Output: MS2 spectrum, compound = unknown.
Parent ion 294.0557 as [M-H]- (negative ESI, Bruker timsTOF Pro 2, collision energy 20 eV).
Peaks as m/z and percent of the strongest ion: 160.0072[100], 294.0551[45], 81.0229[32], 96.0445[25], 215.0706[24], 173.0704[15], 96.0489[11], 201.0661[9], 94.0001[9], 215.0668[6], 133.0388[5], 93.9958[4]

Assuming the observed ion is [M-H]-, M is 294.0557 + 1.0073 = 295.0630 Da.
Formula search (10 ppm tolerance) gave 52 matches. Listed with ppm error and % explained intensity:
C12H13N3O4S +1.0 ppm, 100%
C9H14FN3O5S -2.9 ppm, 100%
C8H17F3NO3PS +3.7 ppm, 100%
C10H18NO5PS -4.6 ppm, 100%
C7H13F4N3O3S +5.4 ppm, 100%
Candidate C12H13N3O4S preferred (+1.0 ppm, RDBE 8); candidates such as C9H14FN3O5S achieve the same coverage only with more heteroatom kinds.
Explained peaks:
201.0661 C11H9N2O2-, loss of CH3NO2S
173.0704 C10H9N2O-, loss of C2H3NO3S
160.0072 C5H6NO3S-, loss of C7H6N2O
96.0445 C5H6NO-, loss of C7H6N2O3S
81.0229 C4H3NO-, loss of C8H9N2O3S
Formula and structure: C12H13N3O4S; CNS(=O)(=O)c1ccc(C(=O)NCc2ccccn2)o1
